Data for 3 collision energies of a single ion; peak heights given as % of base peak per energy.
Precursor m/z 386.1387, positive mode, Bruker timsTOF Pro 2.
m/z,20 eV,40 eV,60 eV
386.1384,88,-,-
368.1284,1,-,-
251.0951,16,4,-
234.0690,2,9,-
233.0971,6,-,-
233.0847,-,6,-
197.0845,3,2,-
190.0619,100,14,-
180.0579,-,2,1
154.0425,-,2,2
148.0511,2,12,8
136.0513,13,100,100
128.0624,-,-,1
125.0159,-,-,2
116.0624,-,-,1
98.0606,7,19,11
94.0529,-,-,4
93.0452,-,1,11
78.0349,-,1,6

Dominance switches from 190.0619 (C9H8N3O2+) to 136.0513 (C6H6N3O+) across the collision energy range.
What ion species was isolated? [M+H]+. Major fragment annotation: 251.0951 C13H16ClN2O+; 190.0619 C9H8N3O2+; 148.0511 C7H6N3O+; 136.0513 C6H6N3O+; 98.0606 C5H8NO+; 93.0452 C5H5N2+. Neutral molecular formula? C19H20ClN5O2. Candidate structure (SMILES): O=C(CCn1nc2ccccn2c1=O)N1CCNCC1c1cccc(Cl)c1.
